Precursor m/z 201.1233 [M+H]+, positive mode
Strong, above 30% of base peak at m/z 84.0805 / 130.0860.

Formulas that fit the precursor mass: C9H16N2O3 (-0.3 ppm)
Predicted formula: C9H16N2O3
For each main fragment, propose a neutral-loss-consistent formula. 130.0860 C6H12NO2+, 84.0805 C5H10N+
Which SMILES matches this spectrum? CCNC(=O)NC1(C(=O)O)CCCC1
Which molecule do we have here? 1-[(ethylcarbamoyl)amino]cyclopentane-1-carboxylic acid
Instrument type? Orbitrap ID-X
Which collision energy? 15% (normalized)
